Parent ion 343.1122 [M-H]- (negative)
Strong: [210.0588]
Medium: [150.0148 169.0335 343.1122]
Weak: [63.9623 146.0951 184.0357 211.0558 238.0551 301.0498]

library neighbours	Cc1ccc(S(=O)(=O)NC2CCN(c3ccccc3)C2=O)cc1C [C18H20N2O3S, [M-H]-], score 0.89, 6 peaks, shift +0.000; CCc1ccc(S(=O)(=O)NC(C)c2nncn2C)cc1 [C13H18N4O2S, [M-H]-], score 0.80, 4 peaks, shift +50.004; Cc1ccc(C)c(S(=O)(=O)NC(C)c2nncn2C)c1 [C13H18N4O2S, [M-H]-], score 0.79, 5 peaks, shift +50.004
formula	C18H20N2O3S
groups	lactam, sulfonamide, benzene ring
smiles	C1(NS(=O)(=O)c2ccccc2CC)CCN(c2ccccc2)C1=O
instrument	Bruker timsTOF Pro 2
collision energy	40 eV
ccs	182.1
